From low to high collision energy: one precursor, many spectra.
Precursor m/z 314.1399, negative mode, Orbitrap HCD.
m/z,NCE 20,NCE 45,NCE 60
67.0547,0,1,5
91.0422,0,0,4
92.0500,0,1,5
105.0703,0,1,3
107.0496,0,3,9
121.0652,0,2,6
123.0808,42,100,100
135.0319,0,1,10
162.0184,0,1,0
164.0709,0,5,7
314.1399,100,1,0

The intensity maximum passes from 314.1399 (C18H20NO4-) at low energy to 123.0808 (C8H11O-) at high energy.
Q: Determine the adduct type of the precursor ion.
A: [M-H]-
Q: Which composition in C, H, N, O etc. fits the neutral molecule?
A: C18H21NO4
Q: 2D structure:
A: CCOC(=O)c1ccc(NC(=O)CCc2ccc(CC)o2)cc1
